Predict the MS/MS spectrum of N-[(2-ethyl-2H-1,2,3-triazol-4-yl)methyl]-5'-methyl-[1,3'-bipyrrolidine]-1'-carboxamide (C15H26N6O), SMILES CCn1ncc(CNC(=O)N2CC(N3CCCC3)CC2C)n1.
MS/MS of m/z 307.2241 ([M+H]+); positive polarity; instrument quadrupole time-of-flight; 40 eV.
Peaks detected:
mz[139.0874]=100 (C7H11N2O+)
mz[113.1077]=11 (C6H13N2+)
mz[110.0717]=9 (C5H8N3+)
mz[96.0812]=5 (C6H10N+)
mz[138.1292]=4 (C9H16N+)
mz[155.1532]=4 (C9H19N2+)
mz[111.0911]=3 (C6H11N2+)
mz[84.0818]=2 (C5H10N+)
Ion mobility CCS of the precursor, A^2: 177.1
